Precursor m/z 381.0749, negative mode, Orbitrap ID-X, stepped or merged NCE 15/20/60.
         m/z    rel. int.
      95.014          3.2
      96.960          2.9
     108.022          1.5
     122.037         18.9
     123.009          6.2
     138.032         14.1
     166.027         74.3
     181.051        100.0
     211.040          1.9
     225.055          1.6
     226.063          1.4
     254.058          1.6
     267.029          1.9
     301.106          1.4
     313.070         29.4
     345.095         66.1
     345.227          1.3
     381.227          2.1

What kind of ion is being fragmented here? [M+Cl]-. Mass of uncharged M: 346.1053. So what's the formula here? C18H18O7. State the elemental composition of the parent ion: C18H18ClO7-. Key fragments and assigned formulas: 181.051 C9H9O4-, 166.027 C8H6O4-, 122.037 C7H6O2-. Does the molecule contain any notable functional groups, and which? ester; ketone; phenol; methoxy; benzene ring. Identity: Monomethylsulochrin. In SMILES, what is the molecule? COC(=O)c1cc(O)cc(OC)c1C(=O)c1c(O)cc(C)cc1OC.
